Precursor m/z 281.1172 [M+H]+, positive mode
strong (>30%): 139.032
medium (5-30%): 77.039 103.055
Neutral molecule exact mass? 280.1091
Which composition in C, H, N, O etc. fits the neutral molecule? C13H17ClN4O
Which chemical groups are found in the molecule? secondary amine; benzene ring; aryl chloride
Write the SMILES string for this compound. Cc1ccc(CNCc2nc(N(C)C)no2)cc1Cl
Compound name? 5-({[(3-chloro-4-methylphenyl)methyl]amino}methyl)-N,N-dimethyl-1,2,4-oxadiazol-3-amine
MS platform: Bruker timsTOF Pro 2
Collision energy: 40 eV
Collision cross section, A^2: 170.5
